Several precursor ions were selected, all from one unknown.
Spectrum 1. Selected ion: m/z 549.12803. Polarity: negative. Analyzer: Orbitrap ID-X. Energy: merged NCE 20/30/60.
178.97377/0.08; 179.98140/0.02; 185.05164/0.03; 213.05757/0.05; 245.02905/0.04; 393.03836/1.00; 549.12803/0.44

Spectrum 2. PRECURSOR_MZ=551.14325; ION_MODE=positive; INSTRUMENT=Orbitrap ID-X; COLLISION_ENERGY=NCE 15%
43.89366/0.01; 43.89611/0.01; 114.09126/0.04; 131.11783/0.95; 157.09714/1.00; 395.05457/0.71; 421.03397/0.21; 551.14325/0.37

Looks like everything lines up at 550.1353 from 549.12803 as [M-H]-, 550.1360 from 551.14325 as [M+H]+ neutral.
FORMULA	C25H23FN8O2S2
FRAGMENTS	from the [M-H]- precursor, 178.97377 C7H3N2S2-
SMILES	c12ccc(-c3ccc(F)cc3)nn1c(Sc1ccc3nc(NC(=O)NCCN4CCOCC4)sc3c1)nn2
